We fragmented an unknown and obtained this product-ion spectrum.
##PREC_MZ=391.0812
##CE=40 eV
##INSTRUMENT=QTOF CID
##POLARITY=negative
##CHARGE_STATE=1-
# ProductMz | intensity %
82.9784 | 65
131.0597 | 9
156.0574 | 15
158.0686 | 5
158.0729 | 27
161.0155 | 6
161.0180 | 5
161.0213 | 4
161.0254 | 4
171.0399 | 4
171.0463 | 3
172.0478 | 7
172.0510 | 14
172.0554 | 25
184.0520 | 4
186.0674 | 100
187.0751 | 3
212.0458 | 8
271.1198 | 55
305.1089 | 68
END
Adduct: [M+Cl]-. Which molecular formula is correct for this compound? C15H18F2N4O2S. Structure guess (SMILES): CC(C)NC(=O)CNC(=O)Cn1c(SC(F)F)nc2ccccc21.
